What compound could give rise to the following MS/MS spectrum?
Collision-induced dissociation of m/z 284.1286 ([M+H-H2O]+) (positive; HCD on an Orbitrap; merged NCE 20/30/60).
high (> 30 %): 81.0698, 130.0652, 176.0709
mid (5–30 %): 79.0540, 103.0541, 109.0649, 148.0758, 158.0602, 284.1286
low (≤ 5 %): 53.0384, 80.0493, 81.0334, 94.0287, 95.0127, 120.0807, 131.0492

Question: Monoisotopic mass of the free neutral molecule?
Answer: 301.1314
Question: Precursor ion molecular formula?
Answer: C17H18NO3+
Question: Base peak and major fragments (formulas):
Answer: 176.0709 C10H10NO2+, 130.0652 C9H8N+, 81.0698 C6H9+
Question: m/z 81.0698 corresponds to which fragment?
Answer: C6H9+
Question: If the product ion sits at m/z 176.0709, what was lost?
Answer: C7H8O
Question: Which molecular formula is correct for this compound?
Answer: C17H19NO4
Question: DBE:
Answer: 9
Question: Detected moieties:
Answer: amide, alcohol, furan
Question: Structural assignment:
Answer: O=C(NCC(O)c1ccc(-c2ccco2)o1)C1CC=CCC1
